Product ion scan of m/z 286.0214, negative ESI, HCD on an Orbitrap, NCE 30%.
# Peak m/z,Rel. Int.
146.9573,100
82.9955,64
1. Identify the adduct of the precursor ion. [M-H]-
2. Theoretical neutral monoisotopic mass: 287.0286
3. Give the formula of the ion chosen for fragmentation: C11H12NO4S2-
4. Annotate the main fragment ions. 146.9573 C4H3O2S2-, 82.9955 C4H3S-
5. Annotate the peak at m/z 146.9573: C4H3O2S2-
6. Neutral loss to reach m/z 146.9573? C7H9NO2
7. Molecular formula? C11H13NO4S2
8. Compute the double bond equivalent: 6
9. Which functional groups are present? carboxylic acid, sulfonamide, thiophene
10. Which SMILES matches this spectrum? C=CCN(CC=C)S(=O)(=O)c1ccsc1C(=O)O
